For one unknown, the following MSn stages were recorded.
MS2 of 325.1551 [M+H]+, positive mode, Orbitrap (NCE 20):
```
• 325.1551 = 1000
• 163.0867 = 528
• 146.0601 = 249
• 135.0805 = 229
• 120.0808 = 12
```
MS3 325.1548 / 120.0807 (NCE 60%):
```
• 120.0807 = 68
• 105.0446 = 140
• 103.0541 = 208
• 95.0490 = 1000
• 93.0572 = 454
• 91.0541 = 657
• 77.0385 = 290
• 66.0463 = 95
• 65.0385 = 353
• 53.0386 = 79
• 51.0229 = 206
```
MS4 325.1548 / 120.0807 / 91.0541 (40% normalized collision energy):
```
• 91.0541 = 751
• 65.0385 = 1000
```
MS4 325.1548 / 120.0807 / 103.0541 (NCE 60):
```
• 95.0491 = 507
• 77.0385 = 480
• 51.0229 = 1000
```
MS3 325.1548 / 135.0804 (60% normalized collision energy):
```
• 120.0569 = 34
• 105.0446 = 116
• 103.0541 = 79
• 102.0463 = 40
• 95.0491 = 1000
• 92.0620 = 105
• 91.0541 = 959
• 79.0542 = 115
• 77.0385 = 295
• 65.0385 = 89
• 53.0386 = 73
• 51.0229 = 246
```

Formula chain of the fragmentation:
C19H21N2O3+, minus C11H11NO3 gives C8H10N+, minus CH3N gives C7H7+
C19H21N2O3+, minus C11H11NO3 gives C8H10N+, minus H3N gives C8H7+
C19H21N2O3+, minus C10H10N2O2 gives C9H11O+
{"formula": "C19H20N2O3", "name": "2-(3-methoxy-4-methylphenyl)-N-(1-oxo-1,2,3,4-tetrahydroisoquinolin-5-yl)acetamide", "smiles": "O=C1NCCc2c(NC(=O)Cc3ccc(C)c(OC)c3)cccc21"}
